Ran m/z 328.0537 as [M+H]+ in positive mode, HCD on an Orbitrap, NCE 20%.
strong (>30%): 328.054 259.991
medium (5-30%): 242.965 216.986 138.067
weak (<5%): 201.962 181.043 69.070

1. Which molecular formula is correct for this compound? C14H18BrNO3
2. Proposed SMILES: COc1cc(C(=O)NC2CCCC2)cc(OC)c1Br
